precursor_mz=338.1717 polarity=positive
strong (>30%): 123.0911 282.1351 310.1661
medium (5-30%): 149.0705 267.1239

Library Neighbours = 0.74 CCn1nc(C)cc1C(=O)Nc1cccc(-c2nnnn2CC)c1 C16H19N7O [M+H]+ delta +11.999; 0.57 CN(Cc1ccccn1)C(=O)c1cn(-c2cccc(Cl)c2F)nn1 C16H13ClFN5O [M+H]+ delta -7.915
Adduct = [M+H]+
Neutral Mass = 337.1651
Candidate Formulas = C13H24FN3O6 (-1.5 ppm), C17H19N7O (-2.0 ppm), C14H28NO6P (-3.0 ppm), C19H28ClNS (+3.9 ppm), C14H28FN3OS2 (-4.0 ppm); 18 CHNOPSFCl formulas within 5 ppm
Formula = C17H19N7O
Smiles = O=C(Nc1cccc(-c2nnnn2CC)c1)c1cnc2n1CCCC2
Instrument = Orbitrap ID-X
Collision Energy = 30% (normalized)
